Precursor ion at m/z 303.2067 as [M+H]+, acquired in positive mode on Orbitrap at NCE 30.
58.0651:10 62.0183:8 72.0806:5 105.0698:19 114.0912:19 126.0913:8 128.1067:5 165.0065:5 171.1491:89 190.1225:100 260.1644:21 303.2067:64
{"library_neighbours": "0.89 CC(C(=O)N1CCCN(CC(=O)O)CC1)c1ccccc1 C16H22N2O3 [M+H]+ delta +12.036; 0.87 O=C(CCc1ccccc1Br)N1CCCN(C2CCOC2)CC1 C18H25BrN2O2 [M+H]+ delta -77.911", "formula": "C18H26N2O2", "groups": "amide; tertiary amine; benzene ring", "smiles": "Cc1cccc(CC(=O)N2CCCN(C3CCOC3)CC2)c1"}
